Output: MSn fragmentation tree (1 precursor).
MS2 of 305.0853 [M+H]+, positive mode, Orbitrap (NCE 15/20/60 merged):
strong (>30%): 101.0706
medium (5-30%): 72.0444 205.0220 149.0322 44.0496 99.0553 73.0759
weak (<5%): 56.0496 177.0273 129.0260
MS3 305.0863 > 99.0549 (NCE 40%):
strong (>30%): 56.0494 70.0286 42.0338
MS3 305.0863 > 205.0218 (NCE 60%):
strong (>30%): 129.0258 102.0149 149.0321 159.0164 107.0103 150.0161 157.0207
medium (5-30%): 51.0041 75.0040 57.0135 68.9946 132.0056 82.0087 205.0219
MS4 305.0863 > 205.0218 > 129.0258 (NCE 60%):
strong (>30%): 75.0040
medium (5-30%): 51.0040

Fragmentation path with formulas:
C11H12F3N4O3+ -(C7H5F3N2O2)-> C4H7N2O+
C11H12F3N4O3+ -(C4H8N2O)-> C7H4F3N2O2+ -(C2HFO2)-> C5H3F2N2+
1. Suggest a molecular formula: C11H11F3N4O3
2. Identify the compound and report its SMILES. O=C1CN(C(=O)Nc2cc(C(F)(F)F)c[nH]c2=O)CCN1
